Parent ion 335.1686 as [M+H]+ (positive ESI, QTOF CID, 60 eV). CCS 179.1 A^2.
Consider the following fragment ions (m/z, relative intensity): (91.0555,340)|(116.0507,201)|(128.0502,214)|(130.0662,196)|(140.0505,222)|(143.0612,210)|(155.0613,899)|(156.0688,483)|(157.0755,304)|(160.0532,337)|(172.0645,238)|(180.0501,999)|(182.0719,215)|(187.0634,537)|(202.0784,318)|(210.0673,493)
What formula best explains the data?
C17H20F2N4O
Identify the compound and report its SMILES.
N1(C(=O)Nc2cnn(-c3ccccc3C)c2C(F)F)CCCCC1
